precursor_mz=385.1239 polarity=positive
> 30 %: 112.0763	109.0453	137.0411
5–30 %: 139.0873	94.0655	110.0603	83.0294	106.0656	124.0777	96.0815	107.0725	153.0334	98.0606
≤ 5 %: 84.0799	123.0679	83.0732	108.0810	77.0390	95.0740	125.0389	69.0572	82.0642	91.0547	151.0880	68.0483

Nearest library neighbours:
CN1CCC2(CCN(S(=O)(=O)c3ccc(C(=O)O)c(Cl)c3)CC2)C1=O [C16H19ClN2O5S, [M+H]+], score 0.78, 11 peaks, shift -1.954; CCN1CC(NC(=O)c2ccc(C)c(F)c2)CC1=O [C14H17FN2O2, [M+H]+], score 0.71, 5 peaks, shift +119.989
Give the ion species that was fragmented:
[M+H]+
What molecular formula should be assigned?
C17H21FN2O5S
Can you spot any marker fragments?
109.0453 = fluorobenzyl, 84.0799 = tetrahydropyridinium (piperidine type), 77.0390 = phenyl
Connectivity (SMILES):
C12(CCN(C)C1=O)CCN(S(=O)(=O)c1cc(C)cc(C(=O)O)c1F)CC2
Which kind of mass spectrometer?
Bruker timsTOF Pro 2
CE:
60 eV
Collision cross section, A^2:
183.4
